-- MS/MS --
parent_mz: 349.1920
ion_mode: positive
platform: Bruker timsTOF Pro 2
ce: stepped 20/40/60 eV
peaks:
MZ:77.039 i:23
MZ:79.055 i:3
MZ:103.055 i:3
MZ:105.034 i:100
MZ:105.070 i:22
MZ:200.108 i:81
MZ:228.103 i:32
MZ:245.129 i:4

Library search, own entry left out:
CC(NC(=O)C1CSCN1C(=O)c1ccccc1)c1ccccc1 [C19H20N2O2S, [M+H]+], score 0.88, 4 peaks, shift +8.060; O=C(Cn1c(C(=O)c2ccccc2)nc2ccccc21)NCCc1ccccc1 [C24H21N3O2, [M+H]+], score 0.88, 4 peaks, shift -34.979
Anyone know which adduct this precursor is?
[M+H]+
Possible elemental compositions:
C22H24N2O2 (+2.7 ppm), C9H26F2N8O2S (-5.8 ppm), C17H22F2N6 (-7.7 ppm); 40 CHNOPSFCl formulas within 10 ppm
Anyone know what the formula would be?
C22H24N2O2
Key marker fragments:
105.034 = benzoyl; 77.039 = phenyl
Please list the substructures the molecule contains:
amide, benzene ring, piperidine, pyrrolidine
Elucidated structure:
c1cccc(C(C)NC(=O)C2C3CCC(C3)N2C(=O)c2ccccc2)c1
